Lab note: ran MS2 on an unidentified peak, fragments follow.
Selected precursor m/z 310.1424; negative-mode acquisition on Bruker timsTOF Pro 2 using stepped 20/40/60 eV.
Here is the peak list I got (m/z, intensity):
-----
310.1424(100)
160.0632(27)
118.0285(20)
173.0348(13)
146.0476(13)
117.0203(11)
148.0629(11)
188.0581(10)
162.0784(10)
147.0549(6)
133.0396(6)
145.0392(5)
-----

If [M-H]- is correct, the neutral compound is 310.1424 + 1.0073 = 311.1497 Da.
Candidate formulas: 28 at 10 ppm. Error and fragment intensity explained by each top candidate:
C15H17N7O +0.7 ppm, 100%
C12H18FN7O2 -3.0 ppm, 100%
C13H22N5O2P -4.6 ppm, 100%
Fragment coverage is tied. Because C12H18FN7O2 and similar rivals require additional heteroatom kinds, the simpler C15H17N7O is chosen (+0.7 ppm; RDBE 11).
Going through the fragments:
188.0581 C8H6N5O-, loss of C7H10N2
173.0348 C7H3N5O-, loss of C8H13N2
160.0632 C7H6N5-, loss of C8H10N2O
148.0629 C6H6N5-, loss of C9H10N2O
146.0476 C6H4N5-, loss of C9H12N2O
118.0285 C7H4NO-, loss of C8H12N6
117.0203 C5HN4-, loss of C10H15N3O
The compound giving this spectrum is 2-[methyl(7H-purin-6-yl)amino]-N-[1-(pyridin-2-yl)ethyl]acetamide, C15H17N7O, SMILES C(C(=O)NC(C)c1ccccn1)N(C)c1ncnc2nc[nH]c12.
